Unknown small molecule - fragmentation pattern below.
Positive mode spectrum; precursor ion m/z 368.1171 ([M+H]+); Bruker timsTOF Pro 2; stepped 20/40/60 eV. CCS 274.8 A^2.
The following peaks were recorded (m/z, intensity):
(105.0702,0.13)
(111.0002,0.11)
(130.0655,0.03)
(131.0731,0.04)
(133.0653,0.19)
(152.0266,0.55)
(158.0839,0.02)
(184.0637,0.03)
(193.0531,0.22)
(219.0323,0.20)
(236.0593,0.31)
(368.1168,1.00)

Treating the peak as [M+H]+ leaves a neutral of 368.1171 - 1.0073 = 367.1098 Da.
formula_candidates=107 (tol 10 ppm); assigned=C20H18ClN3O2; error=+2.9 ppm; rdbe=13
Peak-by-peak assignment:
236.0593 C11H11ClN3O+, loss of C9H8O
219.0323 C11H8ClN2O+, loss of C9H11NO
193.0531 C10H10ClN2+, loss of C10H9NO2
133.0653 C9H9O+, loss of C11H10ClN3O
105.0702 C8H9+, loss of C12H10ClN3O2
Identity: 1-(2-chlorophenyl)-N-(3,4-dihydro-2H-1-benzopyran-4-yl)-5-methyl-1H-pyrazole-4-carboxamide, C20H18ClN3O2, structure Cc1c(C(=O)NC2CCOc3ccccc32)cnn1-c1ccccc1Cl.
A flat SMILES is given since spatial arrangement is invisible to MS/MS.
